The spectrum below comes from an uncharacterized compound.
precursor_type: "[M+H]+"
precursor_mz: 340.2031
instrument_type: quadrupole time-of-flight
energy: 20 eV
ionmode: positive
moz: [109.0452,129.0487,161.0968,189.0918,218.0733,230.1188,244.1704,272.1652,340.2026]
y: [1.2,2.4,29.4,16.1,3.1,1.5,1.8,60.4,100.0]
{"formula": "C20H25N3O2", "smiles": "COc1cc(C2(C(=O)N3CCCC(n4ccnc4)C3)CC2)ccc1C", "name": "3-(1H-imidazol-1-yl)-1-[1-(3-methoxy-4-methylphenyl)cyclopropanecarbonyl]piperidine"}
